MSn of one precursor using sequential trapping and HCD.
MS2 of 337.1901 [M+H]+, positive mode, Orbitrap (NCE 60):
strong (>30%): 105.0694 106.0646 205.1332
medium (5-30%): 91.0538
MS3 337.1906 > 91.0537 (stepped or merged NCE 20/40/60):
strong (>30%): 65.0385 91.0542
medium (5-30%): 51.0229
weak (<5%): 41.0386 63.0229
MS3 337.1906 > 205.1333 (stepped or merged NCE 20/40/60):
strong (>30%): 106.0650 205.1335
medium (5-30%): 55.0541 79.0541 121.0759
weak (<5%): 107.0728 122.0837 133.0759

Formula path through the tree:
C21H25N2O2+ -(C14H18N2O2)-> C7H7+
C21H25N2O2+ -(C9H8O)-> C12H17N2O+
FORMULA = C21H24N2O2
SMILES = Cc1cc(NC(=O)CCc2ccccc2)ccc1N1CCCCC1=O
